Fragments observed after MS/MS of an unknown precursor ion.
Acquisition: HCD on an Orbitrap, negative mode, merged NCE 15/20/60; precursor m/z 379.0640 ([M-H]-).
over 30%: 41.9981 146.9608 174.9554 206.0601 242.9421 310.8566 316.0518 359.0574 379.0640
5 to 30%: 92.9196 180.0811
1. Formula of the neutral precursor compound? C21H14ClFN2O2
2. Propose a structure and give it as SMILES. c1cccc2c1-c1ccccc1C2NC(=O)NC(=O)c1c(F)cccc1Cl
